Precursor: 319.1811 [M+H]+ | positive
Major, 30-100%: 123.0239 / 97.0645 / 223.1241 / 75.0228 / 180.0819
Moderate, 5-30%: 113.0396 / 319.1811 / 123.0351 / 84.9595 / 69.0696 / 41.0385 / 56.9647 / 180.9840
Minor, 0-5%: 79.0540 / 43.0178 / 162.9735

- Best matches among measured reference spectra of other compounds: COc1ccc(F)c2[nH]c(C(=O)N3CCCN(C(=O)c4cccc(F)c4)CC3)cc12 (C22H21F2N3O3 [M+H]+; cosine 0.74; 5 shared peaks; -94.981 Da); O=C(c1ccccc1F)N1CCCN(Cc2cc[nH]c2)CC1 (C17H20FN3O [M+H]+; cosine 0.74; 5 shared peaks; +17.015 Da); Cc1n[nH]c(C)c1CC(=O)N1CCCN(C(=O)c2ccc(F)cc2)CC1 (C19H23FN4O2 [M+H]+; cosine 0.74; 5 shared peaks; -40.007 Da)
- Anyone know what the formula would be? C18H23FN2O2
- SMILES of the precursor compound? C1CN(C(=O)C2CC2(C)C)CCCN1C(=O)c1ccc(F)cc1
- Instrument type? Orbitrap ID-X, MSn scans merged into one pseudo-MS2
- Collision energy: merged NCE 20/30/40/60
